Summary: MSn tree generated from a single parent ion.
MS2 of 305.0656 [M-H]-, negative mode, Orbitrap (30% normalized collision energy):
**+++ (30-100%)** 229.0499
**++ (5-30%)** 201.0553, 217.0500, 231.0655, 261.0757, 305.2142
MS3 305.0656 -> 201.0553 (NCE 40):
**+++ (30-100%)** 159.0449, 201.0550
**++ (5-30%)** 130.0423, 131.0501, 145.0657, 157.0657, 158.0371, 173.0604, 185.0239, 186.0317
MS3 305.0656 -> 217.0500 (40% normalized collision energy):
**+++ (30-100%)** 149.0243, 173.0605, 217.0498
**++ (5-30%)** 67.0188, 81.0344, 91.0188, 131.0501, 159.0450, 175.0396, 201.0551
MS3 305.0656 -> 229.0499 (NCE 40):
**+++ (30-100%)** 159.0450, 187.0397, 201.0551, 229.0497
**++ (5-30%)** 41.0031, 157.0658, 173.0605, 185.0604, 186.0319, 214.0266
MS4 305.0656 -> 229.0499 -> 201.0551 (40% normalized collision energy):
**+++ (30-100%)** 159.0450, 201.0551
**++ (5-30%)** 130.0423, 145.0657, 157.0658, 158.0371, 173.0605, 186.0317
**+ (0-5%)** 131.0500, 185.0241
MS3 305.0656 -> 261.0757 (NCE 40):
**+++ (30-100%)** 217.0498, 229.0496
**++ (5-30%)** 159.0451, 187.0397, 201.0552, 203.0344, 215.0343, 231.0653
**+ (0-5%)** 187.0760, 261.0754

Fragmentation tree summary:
C15H13O7- -(C3H4O4)-> C12H9O3-
C15H13O7- -(C3H4O3)-> C12H9O4-
C15H13O7- -(C2H4O3)-> C13H9O4- -(CO)-> C12H9O3-
C15H13O7- -(CO2)-> C14H13O5-
Formula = C15H14O7
Class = Phenylpropanoids and polyketides / Isocoumarins and derivatives
Smiles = COC(C=Cc1c(O)cc2cc(C)oc(=O)c2c1O)C(=O)O
